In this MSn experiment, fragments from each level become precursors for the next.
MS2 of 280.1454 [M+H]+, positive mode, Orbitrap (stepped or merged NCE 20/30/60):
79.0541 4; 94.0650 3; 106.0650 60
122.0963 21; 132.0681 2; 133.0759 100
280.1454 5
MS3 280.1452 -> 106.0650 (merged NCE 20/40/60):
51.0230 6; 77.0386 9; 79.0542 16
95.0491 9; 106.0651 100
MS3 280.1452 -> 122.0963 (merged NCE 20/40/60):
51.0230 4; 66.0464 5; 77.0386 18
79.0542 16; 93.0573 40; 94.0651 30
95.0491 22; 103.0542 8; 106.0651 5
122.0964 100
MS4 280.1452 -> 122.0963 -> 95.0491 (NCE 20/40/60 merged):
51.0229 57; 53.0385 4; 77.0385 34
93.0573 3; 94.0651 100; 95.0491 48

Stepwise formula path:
C17H18N3O+ -(C10H10N2O)-> C7H8N+
C17H18N3O+ -(C9H6N2O)-> C8H12N+
formula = C17H17N3O
smiles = CCc1ccc(NC(=O)Nc2c[nH]c3ccccc23)cc1
